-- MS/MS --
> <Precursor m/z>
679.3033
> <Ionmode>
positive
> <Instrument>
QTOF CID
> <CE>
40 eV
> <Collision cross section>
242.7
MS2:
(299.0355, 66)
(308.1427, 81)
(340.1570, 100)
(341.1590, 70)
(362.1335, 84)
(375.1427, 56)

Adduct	[2M+H]+
Formula	C20H21NO4
Groups	carboxylic acid, amide, benzene ring, pyrrolidine
Smiles	O=C(O)C1CCN(C(=O)CCOc2ccccc2-c2ccccc2)C1
